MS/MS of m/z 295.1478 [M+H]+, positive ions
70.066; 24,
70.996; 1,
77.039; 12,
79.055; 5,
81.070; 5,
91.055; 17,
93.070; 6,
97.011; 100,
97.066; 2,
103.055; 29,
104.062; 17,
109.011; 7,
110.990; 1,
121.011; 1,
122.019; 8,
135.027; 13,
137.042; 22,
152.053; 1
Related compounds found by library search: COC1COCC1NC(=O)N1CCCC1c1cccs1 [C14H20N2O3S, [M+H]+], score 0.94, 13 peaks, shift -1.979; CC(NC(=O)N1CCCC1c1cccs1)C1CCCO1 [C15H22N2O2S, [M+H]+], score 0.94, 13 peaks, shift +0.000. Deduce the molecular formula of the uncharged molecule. C15H22N2O2S. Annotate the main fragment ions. 137.042 C8H9S+, 135.027 C8H7S+, 122.019 C7H6S+, 97.011 C5H5S+, 70.066 C4H8N+. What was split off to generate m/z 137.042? C7H14N2O2. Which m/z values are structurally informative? 70.066 = pyrrolinium (proline/pyrrolidine immonium). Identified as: N-[2-(oxolan-2-yl)ethyl]-2-(thiophen-2-yl)pyrrolidine-1-carboxamide. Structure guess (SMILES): N(CCC1CCCO1)C(=O)N1CCCC1c1cccs1. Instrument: Bruker timsTOF Pro 2. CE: 60 eV. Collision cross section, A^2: 165.9.
